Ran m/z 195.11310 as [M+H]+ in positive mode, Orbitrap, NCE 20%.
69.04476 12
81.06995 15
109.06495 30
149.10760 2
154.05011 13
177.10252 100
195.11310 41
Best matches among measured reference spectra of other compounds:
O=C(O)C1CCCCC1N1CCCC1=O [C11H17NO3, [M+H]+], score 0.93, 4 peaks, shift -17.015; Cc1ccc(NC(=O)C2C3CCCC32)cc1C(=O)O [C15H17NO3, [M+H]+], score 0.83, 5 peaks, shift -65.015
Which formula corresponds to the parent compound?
C10H14N2O2
Neutral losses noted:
H2O (water) to 177.10252
Substructures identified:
carboxylic acid; pyrazole
Structure, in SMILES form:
O=C(O)C1CCCCC1n1cccn1
What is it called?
2-(1H-pyrazol-1-yl)cyclohexane-1-carboxylic acid
